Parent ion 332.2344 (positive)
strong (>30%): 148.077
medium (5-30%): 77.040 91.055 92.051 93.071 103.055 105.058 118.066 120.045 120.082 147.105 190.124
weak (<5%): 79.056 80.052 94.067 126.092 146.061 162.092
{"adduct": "[M+H]+", "formula": "C19H29N3O2", "fragments": "190.124 C12H16NO+; 148.077 C9H10NO+; 120.082 C8H10N+; 120.045 C7H6NO+; 92.051 C6H6N+", "smiles": "c1cc(N(CC)C(C)C)ccc1C(=O)NC(C)CN1CCCC1=O", "instrument": "Bruker timsTOF Pro 2", "collision_energy": "60 eV"}
